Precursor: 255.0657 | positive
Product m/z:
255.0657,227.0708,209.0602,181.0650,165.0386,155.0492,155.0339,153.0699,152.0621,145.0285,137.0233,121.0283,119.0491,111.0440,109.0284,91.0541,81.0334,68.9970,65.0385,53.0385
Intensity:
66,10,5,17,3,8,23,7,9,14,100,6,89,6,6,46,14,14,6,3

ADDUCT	[M+H]+
FORMULA	C15H10O4
PRECURSOR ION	C15H11O4+
FRAGMENTS	227.0708 C14H11O3+; 145.0285 C9H5O2+; 119.0491 C8H7O+
CLASS	Flavones
NAME	4',5-Dihydroxyflavone
SMILES	O=c1cc(-c2ccc(O)cc2)oc2cccc(O)c12
INSTRUMENT	Orbitrap ID-X
COLLISION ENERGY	NCE 60
